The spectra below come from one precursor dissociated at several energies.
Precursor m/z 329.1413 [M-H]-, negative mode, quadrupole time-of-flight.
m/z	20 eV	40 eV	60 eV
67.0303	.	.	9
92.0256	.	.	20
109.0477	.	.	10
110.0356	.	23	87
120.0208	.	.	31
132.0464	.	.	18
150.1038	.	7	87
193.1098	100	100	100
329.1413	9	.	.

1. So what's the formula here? C17H19FN4O2
2. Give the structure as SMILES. N1(C(=O)Cc2ccccc2F)CCCCC1c1[nH]ncc1C(N)=O
3. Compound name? 5-{1-[2-(2-fluorophenyl)acetyl]piperidin-2-yl}-1H-pyrazole-4-carboxamide
